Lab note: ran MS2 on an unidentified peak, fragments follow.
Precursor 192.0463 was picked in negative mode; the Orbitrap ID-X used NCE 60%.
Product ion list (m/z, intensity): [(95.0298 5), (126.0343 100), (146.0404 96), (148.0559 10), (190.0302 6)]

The [M-H]- assignment implies a neutral mass of 192.0463 + 1.0073 = 193.0536 Da.
Got 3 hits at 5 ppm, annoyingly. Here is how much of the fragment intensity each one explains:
C10H8FNO2 -1.7 ppm, 100%
C5H9ClFN5 +2.7 ppm, 46%
C13H7NO +4.2 ppm, 46%
Checked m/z 146.0404 again - fits C9H5FN- under C10H8FNO2, nothing fits under C13H7NO.
Preferred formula C10H8FNO2 -- -1.7 ppm, RDBE 7, strongest fragment support.
Main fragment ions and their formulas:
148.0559 C9H7FN-, loss of carbon dioxide (CO2)
146.0404 C9H5FN-, loss of formic acid (or H2O + CO) (CH2O2)
126.0343 C9H4N-, loss of CH3FO2
Bond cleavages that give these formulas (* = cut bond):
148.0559 *Cc1c[nH]c2cc(F)ccc12
146.0404 *Cc1c[nH]c2cc(F)ccc12
126.0343 *Cc1c[nH]c2cc(*)ccc12
Compound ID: 6-Fluoroindole-3-acetic acid; molecular formula C10H8FNO2; SMILES O=C(O)Cc1c[nH]c2cc(F)ccc12
